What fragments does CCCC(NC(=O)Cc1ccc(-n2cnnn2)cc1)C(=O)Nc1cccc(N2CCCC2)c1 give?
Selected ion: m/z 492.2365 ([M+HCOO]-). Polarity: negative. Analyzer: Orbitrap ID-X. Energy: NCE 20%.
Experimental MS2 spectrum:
446.2315:100[C24H28N7O2-] 418.2255:10 286.1559:98[C16H20N3O2-] 284.1150:56[C14H14N5O2-] 260.1767:16[C15H22N3O-] 256.1090:4[C14H14N3O2-] 185.0464:24[C9H5N4O-] 159.0671:7[C8H7N4-] 157.0403:6
